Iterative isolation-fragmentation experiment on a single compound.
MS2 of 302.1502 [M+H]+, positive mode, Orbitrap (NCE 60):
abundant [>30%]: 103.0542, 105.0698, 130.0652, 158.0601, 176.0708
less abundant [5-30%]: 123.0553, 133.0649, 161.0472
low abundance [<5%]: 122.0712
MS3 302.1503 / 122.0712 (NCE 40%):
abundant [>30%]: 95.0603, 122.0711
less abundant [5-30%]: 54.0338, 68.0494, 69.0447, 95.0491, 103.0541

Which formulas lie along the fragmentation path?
C16H20N3O3+, minus C10H12O3 gives C6H8N3+
Give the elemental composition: C16H19N3O3. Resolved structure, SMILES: CCc1onc(C)c1NC(=O)N1CCc2ccc(O)cc2C1.
